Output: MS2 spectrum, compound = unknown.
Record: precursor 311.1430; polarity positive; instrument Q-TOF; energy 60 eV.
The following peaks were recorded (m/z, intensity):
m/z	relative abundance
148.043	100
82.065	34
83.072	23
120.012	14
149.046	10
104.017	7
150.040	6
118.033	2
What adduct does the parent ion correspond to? [M+H]+. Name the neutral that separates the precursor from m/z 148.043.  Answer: C10H13NO. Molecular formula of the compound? C15H22N2O3S. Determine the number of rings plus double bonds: 6. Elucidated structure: CCN(C(=O)CN1CCS(=O)(=O)CC1)c1cccc(C)c1.
